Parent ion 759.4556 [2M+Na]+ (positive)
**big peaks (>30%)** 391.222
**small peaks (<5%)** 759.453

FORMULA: C20H28N6O
PRECURSOR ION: C40H56N12NaO2+
INSTRUMENT: Bruker timsTOF Pro 2
COLLISION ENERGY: 20 eV
CCS: 271.9
